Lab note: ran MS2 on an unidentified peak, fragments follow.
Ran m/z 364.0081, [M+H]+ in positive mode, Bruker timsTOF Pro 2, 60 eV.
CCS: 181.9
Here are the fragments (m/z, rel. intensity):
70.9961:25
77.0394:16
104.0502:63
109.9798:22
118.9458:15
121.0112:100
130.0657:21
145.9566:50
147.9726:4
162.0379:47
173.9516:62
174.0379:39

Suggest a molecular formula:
C16H11Cl2N3OS
Proposed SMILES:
O=C(NCc1cnc(-c2ccccc2)s1)c1c(Cl)cncc1Cl
